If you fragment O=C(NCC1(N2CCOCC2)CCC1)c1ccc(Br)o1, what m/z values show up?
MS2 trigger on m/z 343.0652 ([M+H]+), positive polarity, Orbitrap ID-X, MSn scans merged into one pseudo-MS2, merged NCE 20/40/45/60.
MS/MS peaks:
(343.0649, 0.854); (255.9967, 0.159); (189.9498, 0.174); (172.9233, 1.000); (154.1225, 0.035); (144.9282, 0.027); (126.0912, 0.030); (116.9333, 0.415); (88.0755, 0.128); (67.0540, 0.070); (66.0099, 0.232); (53.0021, 0.042)
